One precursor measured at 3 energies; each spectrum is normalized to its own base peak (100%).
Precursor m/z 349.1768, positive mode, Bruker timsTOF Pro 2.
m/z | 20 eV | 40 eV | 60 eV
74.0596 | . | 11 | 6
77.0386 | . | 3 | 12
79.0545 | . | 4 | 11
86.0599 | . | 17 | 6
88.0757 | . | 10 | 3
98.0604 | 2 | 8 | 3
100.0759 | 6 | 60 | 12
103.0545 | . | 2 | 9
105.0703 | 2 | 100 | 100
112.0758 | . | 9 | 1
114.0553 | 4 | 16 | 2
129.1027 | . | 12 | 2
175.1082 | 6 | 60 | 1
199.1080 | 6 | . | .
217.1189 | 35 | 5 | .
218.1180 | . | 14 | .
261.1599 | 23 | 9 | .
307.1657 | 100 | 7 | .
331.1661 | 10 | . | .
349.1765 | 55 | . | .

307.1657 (C16H23N2O4+) is most intense at low collision energy but is overtaken by 105.0703 (C8H9+) at high collision energy.
How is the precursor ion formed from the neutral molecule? [M+H]+. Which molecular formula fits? C18H24N2O5. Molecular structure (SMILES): CC(=O)N(CC(=O)O)CC1CN(C(=O)Cc2ccccc2C)CCO1. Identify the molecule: 2-[N-({4-[2-(2-methylphenyl)acetyl]morpholin-2-yl}methyl)acetamido]acetic acid.
